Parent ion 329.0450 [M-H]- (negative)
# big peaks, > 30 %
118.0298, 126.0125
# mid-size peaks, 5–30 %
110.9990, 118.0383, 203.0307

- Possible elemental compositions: C12H14N2O7S (+0.3 ppm), C15H11ClN4O3 (+0.9 ppm), C10H16FO9P (+2.1 ppm), C11H12F2N6S2 (-3.1 ppm); 106 CHNOPSFCl formulas within 10 ppm
- MolecularFormula: C15H11ClN4O3
- Fragment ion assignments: 126.0125 C6H5ClN-, 110.9990 C6H4Cl-
- Connectivity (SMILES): O=[N+]([O-])c1cccc(-c2noc(CNc3ccc(Cl)cc3)n2)c1
- Title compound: 4-chloro-N-{[3-(3-nitrophenyl)-1,2,4-oxadiazol-5-yl]methyl}aniline
- Which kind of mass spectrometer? Bruker timsTOF Pro 2
- Collision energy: 60 eV
- Collision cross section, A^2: 176.6
